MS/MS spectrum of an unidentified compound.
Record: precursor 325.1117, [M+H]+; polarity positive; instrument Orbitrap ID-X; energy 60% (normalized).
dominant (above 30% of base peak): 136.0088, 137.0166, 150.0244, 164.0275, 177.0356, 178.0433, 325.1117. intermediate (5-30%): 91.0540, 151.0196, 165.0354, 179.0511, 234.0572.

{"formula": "C17H16N4OS", "smiles": "O=C1CN(c2nc3cnccc3s2)CCN1Cc1ccccc1"}
